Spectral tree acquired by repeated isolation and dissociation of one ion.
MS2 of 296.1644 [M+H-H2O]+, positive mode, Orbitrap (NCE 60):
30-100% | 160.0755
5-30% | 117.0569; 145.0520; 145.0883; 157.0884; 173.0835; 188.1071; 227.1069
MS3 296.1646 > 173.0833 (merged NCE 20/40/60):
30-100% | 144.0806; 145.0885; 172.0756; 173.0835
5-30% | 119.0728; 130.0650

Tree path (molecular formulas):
C19H22NO2+ -(C8H11O)-> C11H11NO+
1. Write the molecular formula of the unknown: C19H23NO3
2. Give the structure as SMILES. COc1ccc(C(O)(c2ccc(OC)cc2)C2CCCN2)cc1
